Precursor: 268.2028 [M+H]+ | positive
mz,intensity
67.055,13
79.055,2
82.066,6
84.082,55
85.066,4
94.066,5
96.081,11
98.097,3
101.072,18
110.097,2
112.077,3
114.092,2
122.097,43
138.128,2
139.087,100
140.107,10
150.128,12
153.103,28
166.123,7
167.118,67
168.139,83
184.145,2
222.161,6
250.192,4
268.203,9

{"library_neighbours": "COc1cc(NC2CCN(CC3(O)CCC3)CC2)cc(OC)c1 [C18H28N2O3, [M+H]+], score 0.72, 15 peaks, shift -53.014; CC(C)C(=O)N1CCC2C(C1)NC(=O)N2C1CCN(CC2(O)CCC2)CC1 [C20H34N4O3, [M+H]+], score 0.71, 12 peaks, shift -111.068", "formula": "C14H25N3O2", "fragments": "168.139 C10H18NO+; 167.118 C9H15N2O+; 139.087 C7H11N2O+", "rdbe": "4", "name": "1-{1-[(1-hydroxycyclobutyl)methyl]piperidin-4-yl}-1,3-diazinan-2-one", "smiles": "O=C1NCCCN1C1CCN(CC2(O)CCC2)CC1", "instrument": "Bruker timsTOF Pro 2", "collision_energy": "40 eV"}
